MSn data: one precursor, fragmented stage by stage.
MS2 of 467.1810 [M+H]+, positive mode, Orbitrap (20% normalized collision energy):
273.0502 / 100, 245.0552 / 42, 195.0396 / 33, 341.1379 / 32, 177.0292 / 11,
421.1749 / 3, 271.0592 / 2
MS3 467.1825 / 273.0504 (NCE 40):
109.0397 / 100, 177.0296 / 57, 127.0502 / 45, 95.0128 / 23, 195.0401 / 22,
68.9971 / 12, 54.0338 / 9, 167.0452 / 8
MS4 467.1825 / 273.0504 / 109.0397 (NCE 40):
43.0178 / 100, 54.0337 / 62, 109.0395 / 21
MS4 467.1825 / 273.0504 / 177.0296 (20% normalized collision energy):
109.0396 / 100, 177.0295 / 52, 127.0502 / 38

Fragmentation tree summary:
C25H27N2O7+, minus C12H18O2 gives C13H9N2O5+, minus C8H4O4 gives C5H5N2O+
C25H27N2O7+, minus C12H18O2 gives C13H9N2O5+, minus C5H4O2 gives C8H5N2O3+
FORMULA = C25H26N2O7
SMILES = COc1cc(C2C(C(=O)c3ccco3)=C(O)C(=O)N2c2cc(C)on2)ccc1OCCC(C)C
